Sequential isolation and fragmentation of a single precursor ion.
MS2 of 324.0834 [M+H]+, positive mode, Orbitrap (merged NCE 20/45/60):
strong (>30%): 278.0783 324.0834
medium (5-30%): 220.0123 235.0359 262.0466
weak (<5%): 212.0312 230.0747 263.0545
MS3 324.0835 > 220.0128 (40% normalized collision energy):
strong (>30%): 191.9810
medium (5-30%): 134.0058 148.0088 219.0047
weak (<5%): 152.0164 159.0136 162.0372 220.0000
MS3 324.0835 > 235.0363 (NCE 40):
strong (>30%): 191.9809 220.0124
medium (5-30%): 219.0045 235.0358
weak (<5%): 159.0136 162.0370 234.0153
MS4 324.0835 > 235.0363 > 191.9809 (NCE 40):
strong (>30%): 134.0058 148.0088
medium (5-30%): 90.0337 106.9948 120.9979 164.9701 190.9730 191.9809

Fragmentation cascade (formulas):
C14H18N3O2S2+ -(C3H7NO2)-> C11H11N2S2+ -(C3H7)-> C8H4N2S2+
formula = C14H17N3O2S2
smiles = CSc1nc(N(C)CC(=O)O)c2c3c(sc2n1)CCCC3
